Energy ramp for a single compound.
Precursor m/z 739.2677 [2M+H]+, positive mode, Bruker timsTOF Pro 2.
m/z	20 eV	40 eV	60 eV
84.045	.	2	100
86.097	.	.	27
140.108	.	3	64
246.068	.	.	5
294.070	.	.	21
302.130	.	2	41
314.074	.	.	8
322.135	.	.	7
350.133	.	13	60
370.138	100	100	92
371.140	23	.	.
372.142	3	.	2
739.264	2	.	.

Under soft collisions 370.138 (C17H19F3N3O3+) leads; under hard collisions 84.045 (C4H6NO+) leads.
Fragments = 370.138 C17H19F3N3O3+, 302.130 C16H17FN3O2+, 140.108 C8H14NO+, 86.097 C5H12N+, 84.045 C4H6NO+
Formula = C17H18F3N3O3
Smiles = CC(C)CN1CC(c2nc(-c3cc(OC(F)F)ccc3F)no2)CC1=O
